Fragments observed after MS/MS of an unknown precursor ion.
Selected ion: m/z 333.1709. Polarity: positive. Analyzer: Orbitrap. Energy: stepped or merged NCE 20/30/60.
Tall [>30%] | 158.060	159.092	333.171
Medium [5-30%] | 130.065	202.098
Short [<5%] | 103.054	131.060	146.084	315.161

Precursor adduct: [M+H]+
Formula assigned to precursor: C20H21N4O+
Formula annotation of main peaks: 202.098 C11H12N3O+; 159.092 C10H11N2+; 158.060 C10H8NO+; 130.065 C9H8N+
Label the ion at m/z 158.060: C10H8NO+
Can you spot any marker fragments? 130.065 = indolylmethyl (quinolinium)
What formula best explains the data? C20H20N4O
Calc. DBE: 13
What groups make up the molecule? amide, benzene ring, indole, imidazole
Can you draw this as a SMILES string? Cn1cc(C(=O)NCCc2nc3ccccc3n2C)c2ccccc21
